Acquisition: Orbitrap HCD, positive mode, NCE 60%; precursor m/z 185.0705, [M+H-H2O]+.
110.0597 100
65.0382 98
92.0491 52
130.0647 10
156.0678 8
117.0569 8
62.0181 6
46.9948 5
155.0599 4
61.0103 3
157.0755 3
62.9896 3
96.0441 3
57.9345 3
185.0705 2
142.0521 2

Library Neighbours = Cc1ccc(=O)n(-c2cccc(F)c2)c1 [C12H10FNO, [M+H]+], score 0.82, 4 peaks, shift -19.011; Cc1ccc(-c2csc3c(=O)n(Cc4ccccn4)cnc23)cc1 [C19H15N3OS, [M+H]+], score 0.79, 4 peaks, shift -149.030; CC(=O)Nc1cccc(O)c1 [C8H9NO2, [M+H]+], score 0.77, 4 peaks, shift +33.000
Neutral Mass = 202.0742
Formula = C11H10N2O2
Fragments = 156.0678 C10H8N2+, 155.0599 C10H7N2+, 110.0597 C6H8NO+, 92.0491 C6H6N+, 65.0382 C5H5+
Name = 1-(pyridin-2-ylmethyl)-1H-pyrrole-2-carboxylic acid
Smiles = O=C(O)c1cccn1Cc1ccccn1
